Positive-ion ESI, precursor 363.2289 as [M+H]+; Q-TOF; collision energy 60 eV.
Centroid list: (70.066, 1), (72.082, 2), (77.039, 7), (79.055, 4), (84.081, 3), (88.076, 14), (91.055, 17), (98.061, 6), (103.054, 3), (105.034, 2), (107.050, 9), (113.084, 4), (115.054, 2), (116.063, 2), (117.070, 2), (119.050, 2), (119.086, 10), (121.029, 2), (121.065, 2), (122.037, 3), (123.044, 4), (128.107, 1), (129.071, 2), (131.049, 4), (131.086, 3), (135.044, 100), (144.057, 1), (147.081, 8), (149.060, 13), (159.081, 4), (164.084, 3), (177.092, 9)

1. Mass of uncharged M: 362.2206
2. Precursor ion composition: C20H31N2O4+
3. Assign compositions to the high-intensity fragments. 177.092 C11H13O2+; 149.060 C9H9O2+; 147.081 C10H11O+; 135.044 C8H7O2+; 119.086 C9H11+; 107.050 C7H7O+; 91.055 C7H7+; 88.076 C4H10NO+
4. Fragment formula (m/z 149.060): C9H9O2+
5. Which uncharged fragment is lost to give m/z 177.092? C9H18N2O2
6. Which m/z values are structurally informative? 91.055 = benzyl/tropylium; 77.039 = phenyl
7. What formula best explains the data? C20H30N2O4
8. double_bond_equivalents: 7
9. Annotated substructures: amide; tertiary amine; benzene ring; morpholine
10. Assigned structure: CC1(C)Cc2cccc(OCC(=O)NCC(C)(C)N3CCOCC3)c2O1
